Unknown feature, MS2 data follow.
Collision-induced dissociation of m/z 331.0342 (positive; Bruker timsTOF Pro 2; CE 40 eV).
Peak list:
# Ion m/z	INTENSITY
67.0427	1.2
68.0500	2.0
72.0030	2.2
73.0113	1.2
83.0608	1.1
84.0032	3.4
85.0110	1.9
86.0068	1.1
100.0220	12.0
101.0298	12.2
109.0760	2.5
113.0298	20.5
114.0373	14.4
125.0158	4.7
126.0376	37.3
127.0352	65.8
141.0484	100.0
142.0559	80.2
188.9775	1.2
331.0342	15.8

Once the [M+H]+ adduct is accounted for, M = 331.0342 - 1.0073 = 330.0269 Da.
formula_candidates=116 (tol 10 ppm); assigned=C13H15ClN2O2S2; error=+1.7 ppm; rdbe=7
Assign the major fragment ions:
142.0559 C6H10N2S+, loss of C7H6ClO2S
141.0484 C6H9N2S+, loss of C7H7ClO2S
126.0376 C6H8NS+, loss of C7H8ClNO2S
125.0158 C7H6Cl+, loss of C6H10N2O2S2; chlorobenzyl
114.0373 C5H8NS+, loss of C8H8ClNO2S
113.0298 C5H7NS+, loss of C8H9ClNO2S
100.0220 C4H6NS+, loss of C9H10ClNO2S
Substructures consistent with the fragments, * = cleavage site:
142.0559 *NCc1sc(C)nc1C
141.0484 *NCc1sc(C)nc1C
126.0376 *Cc1sc(C)nc1C
125.0158 *c1cc(Cl)ccc1C
Best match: Cc1nc(C)c(CNS(=O)(=O)c2cc(Cl)ccc2C)s1 [C13H15ClN2O2S2]
Closely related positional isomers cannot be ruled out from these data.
